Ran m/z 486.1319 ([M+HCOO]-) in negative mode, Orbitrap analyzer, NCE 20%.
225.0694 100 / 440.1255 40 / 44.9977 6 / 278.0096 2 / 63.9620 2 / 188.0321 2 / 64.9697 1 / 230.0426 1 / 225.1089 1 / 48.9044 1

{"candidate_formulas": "C20H22F3N3O3S (+0.7 ppm), C19H33Cl2NO2S2 (+1.6 ppm), C17H20F5N3O5 (+3.1 ppm), C18H19F4N7S (-4.9 ppm); 121 CHNOPSFCl formulas within 5 ppm", "formula": "C20H22F3N3O3S", "fragments": "440.1255 C20H21F3N3O3S-", "smiles": "c1cccc(C(F)(F)F)c1C(=O)NCCS(=O)(=O)N1CCN(c2ccccc2)CC1"}
